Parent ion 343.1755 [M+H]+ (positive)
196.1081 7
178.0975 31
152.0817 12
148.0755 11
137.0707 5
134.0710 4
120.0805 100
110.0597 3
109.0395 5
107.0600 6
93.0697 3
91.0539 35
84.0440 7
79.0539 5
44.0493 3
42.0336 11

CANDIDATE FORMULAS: C12H23N8O2P (+0.2 ppm), C11H19FN10O2 (+1.7 ppm), C18H22N4O3 (-2.8 ppm), C11H27FN6OS2 (+3.1 ppm); 24 CHNOPSFCl formulas within 5 ppm
FORMULA: C18H22N4O3
FRAGMENTS: 178.0975 C9H12N3O+, 152.0817 C7H10N3O+, 148.0755 C9H10NO+, 120.0805 C8H10N+, 91.0539 C7H7+
RDBE: 10
CLASS: Benzenoids > Benzene and substituted derivatives > Anilides
SMILES: Cc1cc(=O)n(CC(=O)N(C)c2ccccc2)c(N2CCOCC2)n1
NAME: N-METHYL-2-[4-METHYL-2-(MORPHOLIN-4-YL)-6-OXO-1,6-DIHYDROPYRIMIDIN-1-YL]-N-PHENYLACETAMIDE
INSTRUMENT: Orbitrap ID-X
COLLISION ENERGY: 60% (normalized)
